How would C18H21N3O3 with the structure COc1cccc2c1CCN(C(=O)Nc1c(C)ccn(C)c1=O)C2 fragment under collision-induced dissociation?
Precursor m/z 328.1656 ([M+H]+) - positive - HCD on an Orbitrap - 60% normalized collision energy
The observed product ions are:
Ion m/z    Intensity  annotation
165.0659   1000       C8H9N2O2+
137.0708   588        C7H9N2O+
109.0758   365        C6H9N2+
135.0803   327        C9H11O+
164.1070   134        C10H14NO+
110.0598   97         C6H8NO+
82.0648    61         C5H8N+
132.0806   60         C9H10N+
